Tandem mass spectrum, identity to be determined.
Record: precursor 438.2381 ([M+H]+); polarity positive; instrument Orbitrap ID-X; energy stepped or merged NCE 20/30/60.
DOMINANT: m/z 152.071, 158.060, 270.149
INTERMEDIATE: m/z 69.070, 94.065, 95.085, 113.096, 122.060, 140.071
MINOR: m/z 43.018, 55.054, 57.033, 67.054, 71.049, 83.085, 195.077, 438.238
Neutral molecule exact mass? 437.2315
Any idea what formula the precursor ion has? C25H32N3O4+
What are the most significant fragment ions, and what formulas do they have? 270.149 C17H20NO2+; 158.060 C10H8NO+; 152.071 C8H10NO2+; 122.060 C7H8NO+; 113.096 C7H13O+; 95.085 C7H11+; 94.065 C6H8N+; 69.070 C5H9+
What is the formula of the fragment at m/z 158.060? C10H8NO+
Which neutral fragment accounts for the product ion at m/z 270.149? C8H12N2O2
Which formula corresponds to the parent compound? C25H31N3O4
Number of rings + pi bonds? 12
Can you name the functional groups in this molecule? amide, methoxy, benzene ring, pyridine, indole
SMILES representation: COc1cc(C)[nH]c(=O)c1CNC(=O)c1c(C)n(C(C)C2CCOCC2)c2ccccc12
